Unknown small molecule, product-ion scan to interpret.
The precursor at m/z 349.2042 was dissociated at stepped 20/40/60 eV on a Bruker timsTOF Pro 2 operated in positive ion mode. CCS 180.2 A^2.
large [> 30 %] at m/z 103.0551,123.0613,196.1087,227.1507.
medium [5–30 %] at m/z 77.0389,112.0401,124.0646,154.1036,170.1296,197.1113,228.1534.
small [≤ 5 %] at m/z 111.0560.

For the [M+H]+ case the neutral comes to 349.2042 - 1.0073 = 348.1969 Da.
Note: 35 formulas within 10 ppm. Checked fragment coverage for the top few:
C11H25FN10S +0.2 ppm, 98%
C18H25FN4O2 +2.2 ppm, 100%
C11H22F2N10O +6.6 ppm, 100%
C13H23F3N8 -8.2 ppm, 92%
C14H21FN10 +9.9 ppm, 92%
Explained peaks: C18H25FN4O2 ties C11H22F2N10O. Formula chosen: C18H25FN4O2 (+2.2 ppm, RDBE 8).
What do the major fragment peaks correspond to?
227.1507 C10H19N4O2+, loss of C8H7F
196.1087 C9H14N3O2+, loss of C9H12FN
170.1296 C8H16N3O+, loss of C10H10FNO
123.0613 C8H8F+, loss of C10H18N4O2
77.0389 C6H5+, loss of C12H21FN4O2; phenyl
Parts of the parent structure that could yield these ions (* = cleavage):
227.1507 *N(C)C(=O)NCCCc1nc(C(C)C)no1
196.1087 *C(=O)NCCCc1nc(C(C)C)no1
170.1296 *NCCCc1nc(C(C)C)no1
123.0613 *C(C)c1ccccc1F
Everything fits CC(C)c1noc(CCCNC(=O)N(C)C(C)c2ccccc2F)n1, a C18H25FN4O2 molecule.
